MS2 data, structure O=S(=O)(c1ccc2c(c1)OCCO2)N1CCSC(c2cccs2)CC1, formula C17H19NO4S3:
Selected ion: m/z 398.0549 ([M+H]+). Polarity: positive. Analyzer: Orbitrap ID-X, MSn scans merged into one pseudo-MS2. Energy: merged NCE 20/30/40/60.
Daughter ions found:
51.0229 0.12 C4H3+, 55.0178 0.25, 79.0177 0.15 C5H3O+, 79.0540 0.10 C6H7+, 88.0212 0.67 C3H6NS+, 105.0696 0.23, 107.0126 1.00 C6H3O2+, 111.0259 0.08 C6H7S+, 123.0260 0.21 C7H7S+, 151.0389 0.11, 153.0545 0.24, 199.0059 0.56 C8H7O4S+, 228.0326 0.12 C9H10NO4S+, 288.0360 0.73 C11H14NO4S2+
